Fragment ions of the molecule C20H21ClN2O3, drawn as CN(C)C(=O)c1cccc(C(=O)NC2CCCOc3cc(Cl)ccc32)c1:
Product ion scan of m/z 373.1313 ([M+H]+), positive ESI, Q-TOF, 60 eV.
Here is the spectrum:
115.0548,146 / 117.0706,219 / 125.0160,1000 / 131.0498,423 / 141.0110,319 / 145.0655,516 / 146.0732,833 / 148.0397,153
CCS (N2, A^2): 197.8
